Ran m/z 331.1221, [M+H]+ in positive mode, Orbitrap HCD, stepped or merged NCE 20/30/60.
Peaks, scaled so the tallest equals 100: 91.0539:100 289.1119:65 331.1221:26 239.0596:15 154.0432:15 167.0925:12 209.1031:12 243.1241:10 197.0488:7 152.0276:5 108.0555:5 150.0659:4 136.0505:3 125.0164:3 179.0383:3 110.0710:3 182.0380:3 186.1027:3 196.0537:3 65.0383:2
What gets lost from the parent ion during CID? C2H2O (ketene) to 289.1119; C7H8 (toluene) to 239.0596
What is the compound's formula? C16H18N4O2S
Which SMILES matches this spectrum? CC(=O)Nc1c2c(nn1CC(=O)NCc1ccccc1)CSC2
